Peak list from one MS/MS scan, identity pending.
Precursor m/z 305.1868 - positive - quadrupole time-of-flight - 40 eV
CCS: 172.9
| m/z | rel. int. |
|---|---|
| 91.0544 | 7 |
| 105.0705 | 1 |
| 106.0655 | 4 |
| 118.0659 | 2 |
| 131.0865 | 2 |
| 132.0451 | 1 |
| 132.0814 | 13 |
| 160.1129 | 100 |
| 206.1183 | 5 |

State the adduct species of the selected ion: [M+H]+. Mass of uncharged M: 304.1787. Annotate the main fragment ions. 206.1183 C12H16NO2+; 160.1129 C11H14N+; 132.0814 C9H10N+; 106.0655 C7H8N+; 91.0544 C7H7+. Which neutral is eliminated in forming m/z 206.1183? C5H9NO. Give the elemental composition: C17H24N2O3. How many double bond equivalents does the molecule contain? 7. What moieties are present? ester, amide, methoxy, tertiary amine, benzene ring, pyrrolidine. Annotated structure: COC(=O)CC(C)NC(=O)C(c1ccccc1)N1CCCC1.
